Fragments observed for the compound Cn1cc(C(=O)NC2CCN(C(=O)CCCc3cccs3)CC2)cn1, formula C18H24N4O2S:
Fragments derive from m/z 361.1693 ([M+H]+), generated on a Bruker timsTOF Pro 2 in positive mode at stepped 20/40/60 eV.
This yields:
mz,intensity,formula
361.170,27,C18H25N4O2S+
235.127,3,C13H19N2S+
209.141,22,C10H17N4O+
153.037,6,C8H9OS+
135.027,2,C8H7S+
109.040,100,C5H5N2O+
97.011,8,C5H5S+
84.081,4,C5H10N+
Ion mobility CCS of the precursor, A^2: 189.0
